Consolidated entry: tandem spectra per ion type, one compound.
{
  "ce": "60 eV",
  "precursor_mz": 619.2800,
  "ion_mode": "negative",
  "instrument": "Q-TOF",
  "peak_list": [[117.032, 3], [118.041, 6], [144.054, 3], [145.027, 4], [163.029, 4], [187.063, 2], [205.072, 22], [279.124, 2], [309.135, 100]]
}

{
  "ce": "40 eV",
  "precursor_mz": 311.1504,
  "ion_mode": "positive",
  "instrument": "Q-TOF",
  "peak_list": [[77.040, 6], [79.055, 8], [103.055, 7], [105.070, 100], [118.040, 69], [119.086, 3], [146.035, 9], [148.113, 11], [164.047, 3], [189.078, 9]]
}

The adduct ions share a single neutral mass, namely 310.1436 from 619.2800 as [2M-H]-; 310.1431 from 311.1504 as [M+H]+.
- Assigned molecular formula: C17H18N4O2
- Major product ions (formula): from the [2M-H]- precursor, 309.135 C17H17N4O2-; 205.072 C9H9N4O2-; 118.041 C6H4N3-
- What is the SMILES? O=C(c1ccc2nc[nH]c2n1)N(CCO)CCc1ccccc1
